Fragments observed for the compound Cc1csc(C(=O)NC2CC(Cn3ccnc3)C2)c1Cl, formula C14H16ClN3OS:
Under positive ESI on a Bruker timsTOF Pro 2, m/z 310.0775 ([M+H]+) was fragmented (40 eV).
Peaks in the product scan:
| m/z | rel. int. | ion |
|---|---|---|
| 158.9673 | 100 | C6H4ClOS+ |
| 175.9940 | 8 | C6H7ClNOS+ |
| 69.0451 | 7 | C3H5N2+ |
| 132.9883 | 4 | C5H6ClS+ |
| 67.0545 | 2 | C5H7+ |
Collision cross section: 179.4
